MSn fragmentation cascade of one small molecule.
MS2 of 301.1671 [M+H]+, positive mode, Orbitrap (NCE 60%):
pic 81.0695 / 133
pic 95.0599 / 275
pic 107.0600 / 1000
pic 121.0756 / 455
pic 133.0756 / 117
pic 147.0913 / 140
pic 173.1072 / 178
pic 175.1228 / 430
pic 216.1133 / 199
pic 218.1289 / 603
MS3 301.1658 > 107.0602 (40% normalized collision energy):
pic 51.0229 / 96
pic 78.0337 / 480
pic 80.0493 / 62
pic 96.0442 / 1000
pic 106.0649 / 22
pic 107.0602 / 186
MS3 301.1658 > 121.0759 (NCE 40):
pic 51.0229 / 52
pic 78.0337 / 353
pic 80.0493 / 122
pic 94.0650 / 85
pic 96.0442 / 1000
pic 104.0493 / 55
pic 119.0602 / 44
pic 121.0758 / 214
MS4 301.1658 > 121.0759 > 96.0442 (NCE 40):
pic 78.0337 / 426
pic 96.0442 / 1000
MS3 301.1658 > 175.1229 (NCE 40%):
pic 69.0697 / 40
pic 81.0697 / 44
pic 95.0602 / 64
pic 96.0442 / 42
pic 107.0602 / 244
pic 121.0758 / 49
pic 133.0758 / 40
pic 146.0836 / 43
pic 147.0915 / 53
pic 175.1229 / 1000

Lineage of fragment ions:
C16H21N4O2+ -(C10H14N2O2)-> C6H7N2+
C16H21N4O2+ -(C9H12N2O2)-> C7H9N2+
C16H21N4O2+ -(C5H6N2O2)-> C11H15N2+
{"formula": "C16H20N4O2", "smiles": "Cc1cc(C(=O)NCC2CCN(c3ccccn3)CC2)no1"}
